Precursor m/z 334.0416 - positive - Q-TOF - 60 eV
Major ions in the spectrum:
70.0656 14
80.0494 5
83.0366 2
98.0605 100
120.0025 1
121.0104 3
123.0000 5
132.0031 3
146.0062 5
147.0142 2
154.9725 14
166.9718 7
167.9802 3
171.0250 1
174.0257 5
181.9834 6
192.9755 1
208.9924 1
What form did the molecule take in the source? [M+H]+
Composition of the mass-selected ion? C15H13ClN3O2S+
Which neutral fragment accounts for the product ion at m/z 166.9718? C7H9N3O2
Anyone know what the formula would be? C15H12ClN3O2S
Moieties: lactam; benzene ring; thiophene; aryl chloride
Resolved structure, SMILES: CN1CC(c2nc(-c3sc4ccccc4c3Cl)no2)CC1=O
